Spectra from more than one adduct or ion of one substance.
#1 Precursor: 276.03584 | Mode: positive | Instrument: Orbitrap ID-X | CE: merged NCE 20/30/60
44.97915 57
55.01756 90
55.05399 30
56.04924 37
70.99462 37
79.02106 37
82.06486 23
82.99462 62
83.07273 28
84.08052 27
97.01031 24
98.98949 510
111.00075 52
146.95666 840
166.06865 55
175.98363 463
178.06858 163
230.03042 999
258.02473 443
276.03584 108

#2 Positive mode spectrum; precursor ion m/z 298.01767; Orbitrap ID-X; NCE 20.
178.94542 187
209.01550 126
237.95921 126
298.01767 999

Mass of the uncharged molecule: 275.0286 from 276.03584 as [M+H]+, 275.0284 from 298.01767 as [M+Na]+.
From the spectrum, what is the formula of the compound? C10H13NO4S2
Write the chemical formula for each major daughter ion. from the [M+Na]+ precursor, 237.95921 C7H5NNaO3S2+
SMILES: O=C(O)C1CCCN(S(=O)(=O)c2cccs2)C1
